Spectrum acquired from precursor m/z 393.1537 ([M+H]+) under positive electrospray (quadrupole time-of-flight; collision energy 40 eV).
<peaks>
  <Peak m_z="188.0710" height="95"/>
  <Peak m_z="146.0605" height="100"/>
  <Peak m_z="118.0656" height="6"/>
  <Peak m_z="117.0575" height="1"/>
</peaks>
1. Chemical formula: C19H19F3N4O2
2. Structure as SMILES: CC(=O)N1CCc2cc(C(=O)N3CCC(C(F)(F)F)n4nc(C)cc43)ccc21
